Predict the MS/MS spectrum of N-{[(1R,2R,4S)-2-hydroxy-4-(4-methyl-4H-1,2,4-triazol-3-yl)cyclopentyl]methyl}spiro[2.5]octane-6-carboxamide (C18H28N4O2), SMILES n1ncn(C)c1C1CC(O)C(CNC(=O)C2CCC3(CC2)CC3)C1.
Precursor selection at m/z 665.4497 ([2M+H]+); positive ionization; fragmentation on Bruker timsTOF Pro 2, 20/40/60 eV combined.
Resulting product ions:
162.1030 (6) C9H12N3+; 179.1298 (14) C9H15N4+;
180.1135 (3) C9H14N3O+; 197.1400 (20) C9H17N4O+;
315.2177 (9) C18H27N4O+; 333.2288 (100) C18H29N4O2+
